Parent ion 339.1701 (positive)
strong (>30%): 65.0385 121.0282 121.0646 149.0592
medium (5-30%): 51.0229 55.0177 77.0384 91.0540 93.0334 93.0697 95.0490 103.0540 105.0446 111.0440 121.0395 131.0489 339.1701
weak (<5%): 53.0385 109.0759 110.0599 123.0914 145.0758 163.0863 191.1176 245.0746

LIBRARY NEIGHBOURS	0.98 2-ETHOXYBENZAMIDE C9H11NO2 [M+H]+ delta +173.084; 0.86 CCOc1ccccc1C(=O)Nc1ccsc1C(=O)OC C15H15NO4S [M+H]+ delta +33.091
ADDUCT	[M+H]+
FORMULA	C20H22N2O3
FRAGMENTS	149.0592 C9H9O2+, 131.0489 C9H7O+, 121.0646 C8H9O+, 121.0282 C7H5O2+, 103.0540 C8H7+, 95.0490 C6H7O+, 77.0384 C6H5+, 65.0385 C5H5+
SMILES	CCOc1ccccc1C(=O)Nc1cccc(NC(=O)C2CC2)c1C
INSTRUMENT	Orbitrap ID-X, MSn scans merged into one pseudo-MS2
COLLISION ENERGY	merged NCE 20/30/40/60
